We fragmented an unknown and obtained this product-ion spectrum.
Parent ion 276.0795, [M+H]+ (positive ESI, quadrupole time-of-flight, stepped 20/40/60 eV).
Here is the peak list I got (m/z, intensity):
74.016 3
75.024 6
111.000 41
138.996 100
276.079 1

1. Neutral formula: C15H14ClNO2
2. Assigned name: 2-chloro-N-(2-ethoxyphenyl)benzamide
3. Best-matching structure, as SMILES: CCOc1ccccc1NC(=O)c1ccccc1Cl
